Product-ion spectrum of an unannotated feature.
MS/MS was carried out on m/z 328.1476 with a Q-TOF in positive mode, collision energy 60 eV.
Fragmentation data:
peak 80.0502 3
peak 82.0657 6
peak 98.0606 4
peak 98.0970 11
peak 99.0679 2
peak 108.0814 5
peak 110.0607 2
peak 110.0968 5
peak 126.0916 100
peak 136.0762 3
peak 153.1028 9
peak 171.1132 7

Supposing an [M+H]+ ion, M works out to 328.1476 - 1.0073 = 327.1403 Da.
Accurate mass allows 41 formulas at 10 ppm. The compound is C15H19F2N3O3 (+2.7 ppm, 7 rings plus double bonds).
Here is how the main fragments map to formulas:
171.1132 C8H15N2O2+, loss of C7H5F2NO
126.0916 C7H12NO+, loss of C8H8F2N2O2
110.0968 C7H12N+, loss of C8H8F2N2O3
98.0970 C6H12N+, loss of C9H8F2N2O3
98.0606 C5H8NO+, loss of C10H12F2N2O2
82.0657 C5H8N+, loss of C10H12F2N2O3
Fragment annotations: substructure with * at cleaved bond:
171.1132 *C(C)N1CCCC(O)(C(N)=O)C1
126.0916 *C(C)N1CCCC(*)(O)C1
98.0606 *N1CCCC(*)(O)C1
Formula C15H19F2N3O3 - structure CC(C(=O)Nc1cc(F)ccc1F)N1CCCC(O)(C(N)=O)C1.
